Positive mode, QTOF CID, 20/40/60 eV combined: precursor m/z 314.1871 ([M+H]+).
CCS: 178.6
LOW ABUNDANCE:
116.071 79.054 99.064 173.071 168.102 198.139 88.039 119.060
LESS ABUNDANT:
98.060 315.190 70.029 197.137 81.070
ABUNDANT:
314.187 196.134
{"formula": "C18H23N3O2", "rdbe": "9", "groups": "amide, benzene ring, morpholine, imidazole", "smiles": "O=C(CCn1cnc2ccccc21)N1CCOC2CCCCC21"}
